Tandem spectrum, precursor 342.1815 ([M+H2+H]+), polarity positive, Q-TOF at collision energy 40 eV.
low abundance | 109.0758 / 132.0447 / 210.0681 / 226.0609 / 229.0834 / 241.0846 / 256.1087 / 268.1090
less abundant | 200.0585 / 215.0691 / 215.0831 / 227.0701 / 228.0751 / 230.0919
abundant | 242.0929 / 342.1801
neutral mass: 339.1583
formula: C19H21N3O3
precursor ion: C19H24N3O3+
fragments: 242.0929 C13H12N3O2+; 230.0919 C12H12N3O2+; 200.0585 C11H8N2O2+
smiles: COc1cc(OC)c2ncc(C#N)c(N3CCC4OCCC4C3)c2c1
